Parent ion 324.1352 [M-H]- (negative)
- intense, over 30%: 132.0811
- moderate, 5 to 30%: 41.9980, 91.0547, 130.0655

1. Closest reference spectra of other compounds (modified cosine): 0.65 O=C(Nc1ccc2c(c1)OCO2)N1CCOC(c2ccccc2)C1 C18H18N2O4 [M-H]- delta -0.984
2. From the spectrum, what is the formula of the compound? C18H19N3O3
3. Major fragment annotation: 130.0655 C9H8N-, 91.0547 C7H7-, 41.9980 CNO-
4. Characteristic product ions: 41.9980 = cyanate
5. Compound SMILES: O=C(NCc1ccccn1)C1COCC(=O)N1Cc1ccccc1
6. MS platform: Orbitrap ID-X
7. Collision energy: NCE 60%
